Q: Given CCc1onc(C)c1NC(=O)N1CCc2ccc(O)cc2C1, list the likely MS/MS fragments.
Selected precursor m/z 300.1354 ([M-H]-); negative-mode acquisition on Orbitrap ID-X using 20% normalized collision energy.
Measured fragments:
84.0448 8
110.0241 6
112.0399 30
138.0667 69
146.0605 59
148.0762 68
151.0513 7
152.0586 23
174.0559 9
201.0665 24
300.1351 100
